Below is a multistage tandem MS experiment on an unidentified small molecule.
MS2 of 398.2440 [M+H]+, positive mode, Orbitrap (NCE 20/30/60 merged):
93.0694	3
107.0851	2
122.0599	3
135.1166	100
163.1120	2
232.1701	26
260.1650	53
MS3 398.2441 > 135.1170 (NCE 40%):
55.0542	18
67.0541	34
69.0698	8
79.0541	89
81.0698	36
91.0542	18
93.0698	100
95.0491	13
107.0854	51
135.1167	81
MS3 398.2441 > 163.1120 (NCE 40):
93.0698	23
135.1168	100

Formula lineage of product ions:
C23H32N3O3+ -(C13H17N3O3)-> C10H15+
C23H32N3O3+ -(C12H17N3O2)-> C11H15O+
{"formula": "C23H31N3O3", "smiles": "COc1ccc(CNC(=O)C2CCCN2C(=O)C23CC4CC(CC(C4)C2)C3)cn1"}
